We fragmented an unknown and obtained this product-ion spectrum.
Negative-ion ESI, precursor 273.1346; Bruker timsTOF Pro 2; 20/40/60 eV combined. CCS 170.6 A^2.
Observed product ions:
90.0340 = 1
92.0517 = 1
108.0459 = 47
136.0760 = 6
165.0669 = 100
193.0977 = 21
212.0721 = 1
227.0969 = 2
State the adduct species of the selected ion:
[M-H]-
Formula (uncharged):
C14H18N4O2
Enter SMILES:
CCOc1nc(C)ccc1C(=O)N(C)Cc1c[nH]cn1
